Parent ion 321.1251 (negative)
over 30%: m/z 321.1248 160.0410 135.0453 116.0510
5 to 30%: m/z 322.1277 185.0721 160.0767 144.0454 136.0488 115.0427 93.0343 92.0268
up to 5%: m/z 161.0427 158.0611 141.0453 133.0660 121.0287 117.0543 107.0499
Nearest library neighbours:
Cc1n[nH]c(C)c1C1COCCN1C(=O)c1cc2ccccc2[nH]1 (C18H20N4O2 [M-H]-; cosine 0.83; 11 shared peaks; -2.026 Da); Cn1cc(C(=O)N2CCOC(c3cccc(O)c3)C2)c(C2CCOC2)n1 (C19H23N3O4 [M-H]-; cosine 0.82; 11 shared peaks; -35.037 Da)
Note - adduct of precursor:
[M-H]-
Which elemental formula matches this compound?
C19H18N2O3
Product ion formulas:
185.0721 C11H9N2O-, 160.0767 C10H10NO-, 160.0410 C9H6NO2-, 135.0453 C8H7O2-, 116.0510 C8H6N-
Index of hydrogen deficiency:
12
Best-matching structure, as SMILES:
O=C(c1cccc2cc[nH]c12)N1CCOC(c2cccc(O)c2)C1
Instrument:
Bruker timsTOF Pro 2
Energy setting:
stepped 20/40/60 eV
CCS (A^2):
171.5
